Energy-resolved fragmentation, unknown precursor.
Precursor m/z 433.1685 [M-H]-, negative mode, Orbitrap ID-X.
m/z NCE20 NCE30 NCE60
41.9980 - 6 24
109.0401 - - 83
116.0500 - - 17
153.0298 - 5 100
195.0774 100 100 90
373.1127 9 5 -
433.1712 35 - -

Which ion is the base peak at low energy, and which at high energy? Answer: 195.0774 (C9H11N2O3-) and 153.0298 (C6H5N2O3-), respectively.
Main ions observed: 195.0774 C9H11N2O3-; 153.0298 C6H5N2O3-; 109.0401 C5H5N2O-; 41.9980 CNO-
Molecular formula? C24H23FN4O3
Suggested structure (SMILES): c1(C2NC(=O)NC(C)=C2C(=O)OC(C)C)cn(-c2ccccc2)nc1-c1ccc(F)cc1
